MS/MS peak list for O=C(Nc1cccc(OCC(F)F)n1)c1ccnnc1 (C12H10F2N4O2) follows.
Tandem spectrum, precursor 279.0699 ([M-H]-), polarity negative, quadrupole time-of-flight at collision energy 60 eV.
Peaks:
79.0296;100 <C4H3N2->
92.0134;17 <C5H2NO->
105.0215;3
105.0452;10 <C6H5N2->
106.0172;3 <C5H2N2O->
115.0302;3
116.0143;3 <C7H2NO->
129.0455;18
130.0395;4
131.0243;10 <C7H3N2O->
133.0415;26
135.0187;5 <C6H3N2O2->
135.0223;3
143.0258;6
157.0395;16
158.0359;14
170.0354;3
185.0368;10
186.0309;8
213.0411;5 <C10H5N4O2->
